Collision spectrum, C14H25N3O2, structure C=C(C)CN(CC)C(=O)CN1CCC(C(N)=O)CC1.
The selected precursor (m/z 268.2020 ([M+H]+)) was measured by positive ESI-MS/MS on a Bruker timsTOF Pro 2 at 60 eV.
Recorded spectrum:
strong (>30%): 96.082 [C6H10N+] 98.061 [C5H8NO+] 112.076 [C6H10NO+] 141.103 [C7H13N2O+]
medium (5-30%): 67.054 [C5H7+] 69.070 [C5H9+] 84.081 [C5H10N+] 94.066 [C6H8N+]
Ion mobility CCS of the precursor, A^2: 166.3
